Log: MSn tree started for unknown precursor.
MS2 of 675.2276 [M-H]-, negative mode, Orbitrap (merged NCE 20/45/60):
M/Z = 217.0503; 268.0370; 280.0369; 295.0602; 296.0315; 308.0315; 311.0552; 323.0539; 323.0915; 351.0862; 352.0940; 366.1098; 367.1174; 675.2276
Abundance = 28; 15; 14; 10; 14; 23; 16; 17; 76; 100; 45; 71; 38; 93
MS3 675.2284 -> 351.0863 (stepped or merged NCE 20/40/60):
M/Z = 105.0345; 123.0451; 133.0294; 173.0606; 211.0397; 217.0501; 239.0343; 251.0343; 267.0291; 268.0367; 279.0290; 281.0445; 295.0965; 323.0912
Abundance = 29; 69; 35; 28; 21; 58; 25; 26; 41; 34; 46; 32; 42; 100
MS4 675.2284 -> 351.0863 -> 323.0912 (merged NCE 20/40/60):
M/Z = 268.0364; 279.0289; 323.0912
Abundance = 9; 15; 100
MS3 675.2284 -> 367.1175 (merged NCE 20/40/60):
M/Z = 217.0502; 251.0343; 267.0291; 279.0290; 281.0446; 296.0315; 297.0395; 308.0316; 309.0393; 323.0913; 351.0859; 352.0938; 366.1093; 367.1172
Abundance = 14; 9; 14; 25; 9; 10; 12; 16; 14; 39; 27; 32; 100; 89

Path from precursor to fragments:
C33H39O15- -(C13H24O9)-> C20H15O6- -(CO)-> C19H15O5-
C33H39O15- -(C12H20O9)-> C21H19O6-
Formula	C33H40O15
Np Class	Shikimates and Phenylpropanoids; Flavonoids; Flavonols
Smiles	COc1ccc(-c2oc3c(CC=C(C)C)c(O)cc(O)c3c(=O)c2OC2OC(C)C(O)C(O)C2OC2OC(CO)C(O)C(O)C2O)cc1
Name	Sagittatoside A
Reported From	Epimedium sagittatum, Epimedium grandiflorum, Epimedium diphyllum
